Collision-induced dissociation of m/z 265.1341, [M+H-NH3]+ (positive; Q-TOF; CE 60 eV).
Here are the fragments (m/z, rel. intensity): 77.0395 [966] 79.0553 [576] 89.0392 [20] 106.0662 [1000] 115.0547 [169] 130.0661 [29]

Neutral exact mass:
281.1528
Peak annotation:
106.0662 C7H8N+, 79.0553 C6H7+, 77.0395 C6H5+
Suggest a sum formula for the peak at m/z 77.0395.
C6H5+
Molecular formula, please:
C17H19N3O
Can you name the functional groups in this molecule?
amide; primary amine; benzene ring; pyridine
Structure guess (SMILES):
Cc1cnc(C(=O)NC2Cc3ccccc3C2N)c(C)c1
